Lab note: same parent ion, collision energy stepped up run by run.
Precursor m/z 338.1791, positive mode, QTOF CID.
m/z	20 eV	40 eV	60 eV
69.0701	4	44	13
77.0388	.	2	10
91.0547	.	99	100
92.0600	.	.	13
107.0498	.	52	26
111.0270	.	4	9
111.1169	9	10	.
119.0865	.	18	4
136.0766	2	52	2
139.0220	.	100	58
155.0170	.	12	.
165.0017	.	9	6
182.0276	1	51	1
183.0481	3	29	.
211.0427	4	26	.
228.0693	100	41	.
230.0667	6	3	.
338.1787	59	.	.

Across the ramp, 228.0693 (C10H14NO3S+) is the base peak at the low end and 91.0547 (C7H7+) at the high end.
1. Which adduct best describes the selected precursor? [M+H]+
2. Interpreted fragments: 228.0693 C10H14NO3S+, 211.0427 C10H11O3S+, 183.0481 C9H11O2S+, 182.0276 C8H8NO2S+, 155.0170 C7H7O2S+, 139.0220 C7H7OS+, 136.0766 C8H10NO+, 111.1169 C8H15+
3. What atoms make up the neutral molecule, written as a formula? C18H27NO3S
4. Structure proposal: CCS(=O)(=O)c1ccc(CC(=O)NC2C(C)CCCC2C)cc1
